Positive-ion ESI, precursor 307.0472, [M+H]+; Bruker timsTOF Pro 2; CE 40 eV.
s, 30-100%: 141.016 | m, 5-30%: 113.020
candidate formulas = C13H8F2N4OS (+4.0 ppm), C13H3FN8O (-4.8 ppm), C9H7N8O3P (+6.7 ppm), C8H15FO9S (-7.1 ppm); 77 CHNOPSFCl formulas within 10 ppm
formula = C13H8F2N4OS
precursor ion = C13H9F2N4OS+
fragments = 141.016 C7H3F2O+, 113.020 C6H3F2+
groups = amide; benzene ring; thiophene; aryl fluoride
name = 2,3-difluoro-N-[5-(thiophen-2-yl)-4H-1,2,4-triazol-3-yl]benzamide
smiles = O=C(Nc1nnc(-c2cccs2)[nH]1)c1cccc(F)c1F
